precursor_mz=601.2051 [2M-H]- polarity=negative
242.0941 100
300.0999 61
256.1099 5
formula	C15H15N3O4
rdbe	10
smiles	O=C(O)COc1cccc(NC(=O)c2cnn(C3CC3)c2)c1
name	2-[3-(1-cyclopropyl-1H-pyrazole-4-amido)phenoxy]acetic acid
instrument	Bruker timsTOF Pro 2
collision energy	40 eV
ccs	226.3
